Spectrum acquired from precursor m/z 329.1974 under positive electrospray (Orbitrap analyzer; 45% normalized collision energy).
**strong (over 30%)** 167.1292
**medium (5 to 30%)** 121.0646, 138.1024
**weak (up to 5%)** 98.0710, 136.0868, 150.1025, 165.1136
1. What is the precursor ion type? [M+H]+
2. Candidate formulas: C18H24N4O2 (+0.6 ppm), C18H32OS2 (+2.0 ppm), C17H29ClN2O2 (-5.0 ppm); 16 CHNOPSFCl formulas within 5 ppm
3. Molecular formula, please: C18H24N4O2
4. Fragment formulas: 167.1292 C8H15N4+, 165.1136 C8H13N4+, 138.1024 C7H12N3+, 121.0646 C8H9O+
5. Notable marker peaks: 121.0646 = methoxybenzyl
6. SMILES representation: COc1ccc(CCC(=O)N2CCCC(c3n[nH]c(C)n3)C2)cc1
7. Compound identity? 3-(4-METHOXYPHENYL)-1-[3-(5-METHYL-4H-1,2,4-TRIAZOL-3-YL)PIPERIDIN-1-YL]PROPAN-1-ONE
